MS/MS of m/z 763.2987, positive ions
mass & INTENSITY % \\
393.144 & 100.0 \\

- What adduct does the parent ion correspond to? [2M+Na]+
- Formula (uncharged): C21H18N6O
- Which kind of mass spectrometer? Bruker timsTOF Pro 2
- Which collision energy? stepped 20/40/60 eV
- Collision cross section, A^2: 288.5
